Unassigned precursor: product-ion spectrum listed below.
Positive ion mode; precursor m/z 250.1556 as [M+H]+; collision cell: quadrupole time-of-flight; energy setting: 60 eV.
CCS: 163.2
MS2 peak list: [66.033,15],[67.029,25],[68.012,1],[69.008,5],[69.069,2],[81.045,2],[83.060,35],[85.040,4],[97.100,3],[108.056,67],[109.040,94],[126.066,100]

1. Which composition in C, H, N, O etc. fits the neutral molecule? C13H19N3O2
2. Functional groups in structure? amide, pyrimidine
3. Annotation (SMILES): Cc1cc(NC(=O)C2CCCCCC2)nc(=O)[nH]1
